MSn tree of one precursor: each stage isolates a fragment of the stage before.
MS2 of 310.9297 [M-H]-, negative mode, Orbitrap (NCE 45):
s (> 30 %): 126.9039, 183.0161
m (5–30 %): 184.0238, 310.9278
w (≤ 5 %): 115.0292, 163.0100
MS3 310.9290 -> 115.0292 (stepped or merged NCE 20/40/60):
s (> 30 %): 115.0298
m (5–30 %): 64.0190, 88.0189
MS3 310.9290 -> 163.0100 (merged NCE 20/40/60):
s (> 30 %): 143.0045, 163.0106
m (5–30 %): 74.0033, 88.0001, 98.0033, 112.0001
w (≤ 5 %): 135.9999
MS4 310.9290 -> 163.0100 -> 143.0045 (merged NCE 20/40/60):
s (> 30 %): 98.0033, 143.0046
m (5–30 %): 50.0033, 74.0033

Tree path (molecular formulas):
C8H3F3IN2- -(CF3I)-> C7H3N2-
formula	C8H4F3IN2
smiles	FC(F)(F)c1ccc2c(I)[nH]nc2c1
